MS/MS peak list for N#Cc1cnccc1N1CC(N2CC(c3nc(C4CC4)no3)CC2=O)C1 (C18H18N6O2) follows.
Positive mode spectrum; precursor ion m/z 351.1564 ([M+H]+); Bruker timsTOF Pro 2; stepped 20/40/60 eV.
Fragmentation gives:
mz 78.035 intensity 32 [C5H4N+]
mz 104.038 intensity 47 [C6H4N2+]
mz 105.045 intensity 84 [C6H5N2+]
mz 122.061 intensity 42 [C7H8NO+]
mz 130.041 intensity 27 [C7H4N3+]
mz 131.061 intensity 55 [C8H7N2+]
mz 132.056 intensity 572 [C7H6N3+]
mz 157.064 intensity 63
mz 158.072 intensity 380 [C9H8N3+]
mz 241.109 intensity 75 [C13H13N4O+]
mz 351.157 intensity 1000 [C18H19N6O2+]
